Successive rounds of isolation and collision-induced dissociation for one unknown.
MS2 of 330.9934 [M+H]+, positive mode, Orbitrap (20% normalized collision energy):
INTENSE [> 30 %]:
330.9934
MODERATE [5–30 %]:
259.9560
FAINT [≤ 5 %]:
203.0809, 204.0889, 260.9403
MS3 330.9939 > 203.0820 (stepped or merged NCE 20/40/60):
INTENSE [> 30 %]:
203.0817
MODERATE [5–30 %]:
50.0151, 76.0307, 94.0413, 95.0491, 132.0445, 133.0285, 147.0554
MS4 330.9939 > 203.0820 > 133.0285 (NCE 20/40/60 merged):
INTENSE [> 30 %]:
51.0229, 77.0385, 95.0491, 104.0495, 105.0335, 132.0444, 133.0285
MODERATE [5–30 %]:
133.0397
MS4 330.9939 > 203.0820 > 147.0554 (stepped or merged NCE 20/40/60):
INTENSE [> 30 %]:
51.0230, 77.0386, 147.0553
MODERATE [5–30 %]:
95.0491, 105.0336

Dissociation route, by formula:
C11H12IN2O2+ -(HI)-> C11H11N2O2+ -(C3H4O)-> C8H7N2O+
Proposed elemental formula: C11H11IN2O2. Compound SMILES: CCc1nnc(-c2ccc(OC)c(I)c2)o1.
